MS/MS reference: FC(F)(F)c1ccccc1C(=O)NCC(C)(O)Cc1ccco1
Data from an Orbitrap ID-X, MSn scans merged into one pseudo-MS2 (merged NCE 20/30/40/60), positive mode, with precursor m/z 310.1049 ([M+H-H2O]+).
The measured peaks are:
# large [over 30%]
121.065 [C8H9O+] 145.026 [C7H4F3+] 173.021 [C8H4F3O+] 93.070 [C7H9+] 77.038 [C6H5+] 91.054 [C7H7+] 51.023 [C4H3+]
# medium [5 to 30%]
95.049 [C6H7O+] 65.038 [C5H5+] 81.033 [C5H5O+] 310.105 [C16H15F3NO2+]
